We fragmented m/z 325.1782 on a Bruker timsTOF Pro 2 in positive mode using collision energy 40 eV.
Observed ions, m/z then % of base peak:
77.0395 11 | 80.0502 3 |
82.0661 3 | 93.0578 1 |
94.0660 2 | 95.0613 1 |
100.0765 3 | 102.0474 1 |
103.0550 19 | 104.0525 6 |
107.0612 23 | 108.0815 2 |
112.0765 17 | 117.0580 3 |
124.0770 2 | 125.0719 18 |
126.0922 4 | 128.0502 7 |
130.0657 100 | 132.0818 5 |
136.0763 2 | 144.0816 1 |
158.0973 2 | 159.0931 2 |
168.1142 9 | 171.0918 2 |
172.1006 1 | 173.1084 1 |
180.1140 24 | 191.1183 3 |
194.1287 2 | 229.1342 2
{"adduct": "[M+H]+", "formula": "C17H20N6O", "smiles": "c1ccc(-n2cc(CN3CCOC(Cn4cccn4)C3)nn2)cc1"}
